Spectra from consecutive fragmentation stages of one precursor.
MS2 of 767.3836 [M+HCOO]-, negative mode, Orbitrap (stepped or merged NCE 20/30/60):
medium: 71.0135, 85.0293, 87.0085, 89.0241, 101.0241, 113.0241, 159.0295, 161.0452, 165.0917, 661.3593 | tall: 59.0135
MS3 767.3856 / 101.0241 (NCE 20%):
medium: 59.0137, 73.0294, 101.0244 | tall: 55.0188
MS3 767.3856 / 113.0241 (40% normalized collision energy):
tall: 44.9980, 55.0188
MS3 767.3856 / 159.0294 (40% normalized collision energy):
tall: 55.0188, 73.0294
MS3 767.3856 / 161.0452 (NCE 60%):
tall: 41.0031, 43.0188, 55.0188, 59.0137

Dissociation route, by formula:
C39H59O15-, minus C35H54O12 gives C4H5O3-
C39H59O15-, minus C34H54O12 gives C5H5O3-
C39H59O15-, minus C33H52O10 gives C6H7O5-
C39H59O15-, minus C33H50O10 gives C6H9O5-
What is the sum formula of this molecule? C38H58O13
What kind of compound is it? Steroids and steroid derivatives / Steroidal glycosides
Best-matching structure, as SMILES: CC(=O)OC(C)(C)CCC(=O)C(C)(O)C1C(O)CC2(C)C3CC=C4C(CC(OC5OC(CO)C(O)C(O)C5O)C(=O)C4(C)C)C3(C)C(=O)CC12C
Best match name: Arvenin II
Which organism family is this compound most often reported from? Cucurbitaceae
